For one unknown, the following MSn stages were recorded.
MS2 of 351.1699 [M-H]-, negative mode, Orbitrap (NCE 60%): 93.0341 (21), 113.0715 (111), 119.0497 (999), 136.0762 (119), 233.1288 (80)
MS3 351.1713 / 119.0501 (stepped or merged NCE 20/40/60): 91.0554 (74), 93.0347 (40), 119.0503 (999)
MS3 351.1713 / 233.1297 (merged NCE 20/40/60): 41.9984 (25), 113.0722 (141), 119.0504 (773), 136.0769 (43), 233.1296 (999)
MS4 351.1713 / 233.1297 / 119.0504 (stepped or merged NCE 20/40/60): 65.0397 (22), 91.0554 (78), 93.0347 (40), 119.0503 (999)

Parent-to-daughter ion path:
C21H23N2O3-, minus C13H16N2O2 gives C8H7O-
C21H23N2O3-, minus C8H6O gives C13H17N2O2-, minus C5H10N2O gives C8H7O-
Molecular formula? C21H24N2O3. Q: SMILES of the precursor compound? CC(NC(=O)C1CCCN1C(=O)Cc1ccccc1)c1cccc(O)c1.
